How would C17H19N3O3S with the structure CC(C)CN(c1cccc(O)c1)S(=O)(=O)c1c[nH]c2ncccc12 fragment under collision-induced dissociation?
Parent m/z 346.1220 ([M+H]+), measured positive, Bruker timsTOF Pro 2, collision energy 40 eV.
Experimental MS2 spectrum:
- <5%: 91.0420 / 109.0525 / 117.0458 / 135.0567 / 183.0235
- 5-30%: 133.0401 / 164.1075 / 181.0072
- >30%: 118.0530 / 122.0606
